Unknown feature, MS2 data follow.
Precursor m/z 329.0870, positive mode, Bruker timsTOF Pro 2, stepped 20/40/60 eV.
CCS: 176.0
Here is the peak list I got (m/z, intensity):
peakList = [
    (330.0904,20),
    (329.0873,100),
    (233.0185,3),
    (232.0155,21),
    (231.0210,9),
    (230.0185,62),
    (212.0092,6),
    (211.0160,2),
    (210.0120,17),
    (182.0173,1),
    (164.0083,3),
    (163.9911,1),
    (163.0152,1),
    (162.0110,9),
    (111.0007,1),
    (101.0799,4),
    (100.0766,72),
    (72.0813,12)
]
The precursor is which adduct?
[M+H]+
Monoisotopic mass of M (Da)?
328.0790
Annotated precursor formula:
C15H16ClF2N2O2+
Q: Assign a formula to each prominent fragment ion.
230.0185 C10H7ClF2NO+; 210.0120 C10H6ClFNO+; 100.0766 C5H10NO+
Looking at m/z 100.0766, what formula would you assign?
C5H10NO+
Single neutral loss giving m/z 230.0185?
C5H9NO
Elemental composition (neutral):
C15H15ClF2N2O2
What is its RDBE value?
8
List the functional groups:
amide; benzene ring; pyridine; aryl chloride
Translate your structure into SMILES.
CC(C)NC(=O)COc1cc(C(F)F)nc2ccc(Cl)cc12
Compound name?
2-{[6-chloro-2-(difluoromethyl)quinolin-4-yl]oxy}-N-(propan-2-yl)acetamide
